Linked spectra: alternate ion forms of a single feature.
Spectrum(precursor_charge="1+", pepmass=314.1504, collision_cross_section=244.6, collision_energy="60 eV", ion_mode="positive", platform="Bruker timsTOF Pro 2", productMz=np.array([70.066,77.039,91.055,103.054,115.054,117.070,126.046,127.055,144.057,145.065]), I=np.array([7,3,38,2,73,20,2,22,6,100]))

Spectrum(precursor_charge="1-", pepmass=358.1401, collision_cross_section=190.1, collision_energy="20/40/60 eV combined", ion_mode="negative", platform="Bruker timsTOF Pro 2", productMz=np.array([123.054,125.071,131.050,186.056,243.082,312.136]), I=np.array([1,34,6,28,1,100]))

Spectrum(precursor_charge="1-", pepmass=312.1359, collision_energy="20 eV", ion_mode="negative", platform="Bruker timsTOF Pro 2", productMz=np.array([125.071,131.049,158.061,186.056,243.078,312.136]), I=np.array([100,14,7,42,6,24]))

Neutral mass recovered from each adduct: 313.1431 from 314.1504 as [M+H]+; 313.1419 from 358.1401 as [M+HCOO]-; 313.1432 from 312.1359 as [M-H]-.
- what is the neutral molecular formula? C17H19N3O3
- Annotated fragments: from the [M+HCOO]- precursor, 312.136 C17H18N3O3-; 186.056 C11H8NO2-; 131.050 C9H7O-; 125.071 C6H9N2O-
- What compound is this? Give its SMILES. Cc1c(CNC(=O)N2CC(=O)N(C3CC3)C2)oc2ccccc12
